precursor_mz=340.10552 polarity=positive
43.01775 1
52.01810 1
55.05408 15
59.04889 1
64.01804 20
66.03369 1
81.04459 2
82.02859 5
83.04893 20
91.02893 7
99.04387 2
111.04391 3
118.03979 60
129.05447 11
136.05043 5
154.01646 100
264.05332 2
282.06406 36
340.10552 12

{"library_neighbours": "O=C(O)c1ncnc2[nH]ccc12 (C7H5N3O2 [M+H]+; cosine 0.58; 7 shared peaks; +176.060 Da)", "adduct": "[M+H]+", "neutral_mass": "339.0986", "candidate_formulas": "C12H22Cl2F3NO2 (+0.8 ppm), C9H10F5N9 (+0.9 ppm), C15H18ClN3O4 (-1.0 ppm), C10H18ClF4N3O3 (+2.8 ppm), C15H21Cl2F2NO (+4.2 ppm); 37 CHNOPSFCl formulas within 5 ppm", "formula": "C15H18ClN3O4", "fragments": "282.06406 C12H13ClN3O3+, 154.01646 C6H5ClN3+, 118.03979 C6H4N3+, 83.04893 C5H7O+, 55.05408 C4H7+", "smiles": "C12OC(C)(C)OC1(C)C(CO)OC2n1ccc2c(Cl)ncnc21", "instrument": "Orbitrap ID-X, MSn scans merged into one pseudo-MS2", "collision_energy": "stepped or merged NCE 15/20/40/60"}
